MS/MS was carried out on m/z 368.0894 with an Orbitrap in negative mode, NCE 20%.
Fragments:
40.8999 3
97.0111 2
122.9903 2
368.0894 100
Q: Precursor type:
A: [M-H]-
Q: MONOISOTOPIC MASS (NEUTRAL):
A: 369.0970
Q: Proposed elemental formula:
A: C19H19N3OS2
Q: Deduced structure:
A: Cc1cccc(-n2nc3c(c2NC(=O)Cc2cccs2)CSC3)c1C
